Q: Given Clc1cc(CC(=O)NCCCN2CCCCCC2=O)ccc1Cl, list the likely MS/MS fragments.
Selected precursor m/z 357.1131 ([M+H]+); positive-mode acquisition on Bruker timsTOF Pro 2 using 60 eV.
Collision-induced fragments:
81.070 = 3% <C6H9+>, 98.097 = 100% <C6H12N+>, 123.000 = 4% <C7H4Cl+>, 126.092 = 42% <C7H12NO+>, 153.139 = 5% <C9H17N2+>, 154.124 = 26% <C9H16NO+>, 158.977 = 41% <C7H5Cl2+>
CCS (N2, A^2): 187.4
